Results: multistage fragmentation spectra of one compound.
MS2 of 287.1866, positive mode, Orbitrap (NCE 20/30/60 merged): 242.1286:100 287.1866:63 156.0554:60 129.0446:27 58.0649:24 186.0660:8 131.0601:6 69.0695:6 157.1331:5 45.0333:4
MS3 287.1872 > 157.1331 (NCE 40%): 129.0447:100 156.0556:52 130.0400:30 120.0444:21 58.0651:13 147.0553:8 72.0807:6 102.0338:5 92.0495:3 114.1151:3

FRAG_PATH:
C16H23N4O+ -(C8H6N2)-> C8H17N2O+
{"adduct": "[M+H]+", "formula": "C16H22N4O", "smiles": "CC(C)C(CN(C)C)NC(=O)c1nncc2ccccc12"}
